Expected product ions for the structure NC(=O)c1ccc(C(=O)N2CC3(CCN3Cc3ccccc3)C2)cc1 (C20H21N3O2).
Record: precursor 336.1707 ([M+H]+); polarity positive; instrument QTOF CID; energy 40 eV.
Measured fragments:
91.055 : 100 <C7H7+> / 103.018 : 2 <C7H3O+> / 120.081 : 5 <C8H10N+> / 148.040 : 10 <C8H6NO2+>
Ion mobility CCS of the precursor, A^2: 188.2
